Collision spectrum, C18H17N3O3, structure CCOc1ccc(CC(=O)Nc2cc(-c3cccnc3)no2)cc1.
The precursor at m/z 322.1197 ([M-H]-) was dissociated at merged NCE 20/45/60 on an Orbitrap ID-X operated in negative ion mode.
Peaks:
high [over 30%]: 131.0369 322.1188 | mid [5 to 30%]: 41.9980 106.0417 160.0759 218.0813 | low [up to 5%]: 65.9979 72.9925 160.0508
